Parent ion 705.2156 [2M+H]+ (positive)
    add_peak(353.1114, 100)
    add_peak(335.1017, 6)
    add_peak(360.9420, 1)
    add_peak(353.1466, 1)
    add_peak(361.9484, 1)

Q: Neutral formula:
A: C17H15F3N2O3
Q: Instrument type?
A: Bruker timsTOF Pro 2
Q: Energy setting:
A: 20 eV
Q: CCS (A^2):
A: 239.5
